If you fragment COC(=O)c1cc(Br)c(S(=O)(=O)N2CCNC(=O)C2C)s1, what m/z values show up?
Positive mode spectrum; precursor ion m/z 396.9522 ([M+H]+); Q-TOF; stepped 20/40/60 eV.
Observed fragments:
BIG PEAKS | 368.9570
MID-SIZE PEAKS | 146.9446 / 149.0386 / 190.9168 / 206.9119 / 282.8734 / 325.9144 / 396.9521
